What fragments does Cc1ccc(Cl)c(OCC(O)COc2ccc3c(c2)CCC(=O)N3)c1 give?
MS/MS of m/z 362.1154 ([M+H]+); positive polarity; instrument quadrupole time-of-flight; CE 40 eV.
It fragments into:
122.061 19 C7H8NO+
143.027 20 C7H8ClO+
147.068 20 C9H9NO+
148.076 26 C9H10NO+
162.056 14 C9H8NO2+
163.063 25 C9H9NO2+
164.071 40 C9H10NO2+
174.092 100 C11H12NO+
176.071 48 C10H10NO2+
190.087 21 C11H12NO2+
204.103 45 C12H14NO2+
220.097 18 C12H14NO3+
CCS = 215.7
